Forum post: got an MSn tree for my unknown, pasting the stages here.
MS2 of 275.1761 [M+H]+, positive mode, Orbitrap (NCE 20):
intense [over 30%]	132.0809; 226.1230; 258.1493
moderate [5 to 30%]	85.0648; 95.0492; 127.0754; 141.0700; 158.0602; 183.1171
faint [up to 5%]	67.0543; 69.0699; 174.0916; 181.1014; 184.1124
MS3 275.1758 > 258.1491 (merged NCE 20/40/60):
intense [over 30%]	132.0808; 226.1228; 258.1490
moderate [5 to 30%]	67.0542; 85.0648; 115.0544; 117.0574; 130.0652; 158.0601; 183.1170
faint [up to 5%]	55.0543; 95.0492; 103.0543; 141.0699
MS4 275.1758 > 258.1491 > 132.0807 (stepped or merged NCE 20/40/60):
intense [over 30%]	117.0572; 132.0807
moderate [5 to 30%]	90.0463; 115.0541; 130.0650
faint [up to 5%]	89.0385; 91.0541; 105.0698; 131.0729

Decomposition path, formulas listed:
C16H23N2O2+ -(H3N)-> C16H20NO2+ -(C7H10O2)-> C9H10N+
{"formula": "C16H22N2O2", "smiles": "c12ccccc1C(N)C(NC(=O)CC1(OC)CCC1)C2"}
